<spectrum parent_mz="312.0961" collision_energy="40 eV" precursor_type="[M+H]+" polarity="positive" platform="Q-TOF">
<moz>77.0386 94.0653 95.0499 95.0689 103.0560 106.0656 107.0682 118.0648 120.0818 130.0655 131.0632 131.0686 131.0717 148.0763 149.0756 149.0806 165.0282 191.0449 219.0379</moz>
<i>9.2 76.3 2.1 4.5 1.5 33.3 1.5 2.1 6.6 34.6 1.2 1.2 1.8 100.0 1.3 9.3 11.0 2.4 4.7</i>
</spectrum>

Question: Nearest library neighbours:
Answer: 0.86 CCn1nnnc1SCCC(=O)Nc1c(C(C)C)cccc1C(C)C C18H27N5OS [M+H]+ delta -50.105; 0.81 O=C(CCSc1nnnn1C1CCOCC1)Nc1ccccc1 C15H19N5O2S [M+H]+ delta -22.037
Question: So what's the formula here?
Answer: C14H12F3N3O2
Question: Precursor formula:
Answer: C14H13F3N3O2+
Question: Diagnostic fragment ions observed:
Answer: 77.0386 = phenyl
Question: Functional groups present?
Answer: amide; benzene ring; trifluoromethyl
Question: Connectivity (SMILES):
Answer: c1cc(C(F)(F)F)nn(CCC(=O)Nc2ccccc2)c1=O
Question: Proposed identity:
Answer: 3-[6-oxo-3-(trifluoromethyl)-1,6-dihydropyridazin-1-yl]-N-phenylpropanamide
